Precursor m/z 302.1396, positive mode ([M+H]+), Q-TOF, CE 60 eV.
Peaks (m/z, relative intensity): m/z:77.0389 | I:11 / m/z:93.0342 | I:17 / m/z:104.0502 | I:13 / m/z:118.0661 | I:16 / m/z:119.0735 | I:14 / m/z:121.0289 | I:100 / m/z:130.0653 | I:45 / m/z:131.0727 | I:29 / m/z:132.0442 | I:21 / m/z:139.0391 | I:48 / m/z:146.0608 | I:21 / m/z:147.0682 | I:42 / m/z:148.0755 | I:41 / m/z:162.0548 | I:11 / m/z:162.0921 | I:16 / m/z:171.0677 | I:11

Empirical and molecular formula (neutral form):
C17H19NO4
Structure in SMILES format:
COc1ccc2c(c1)CCCN2C(=O)c1cc(CO)c(C)o1
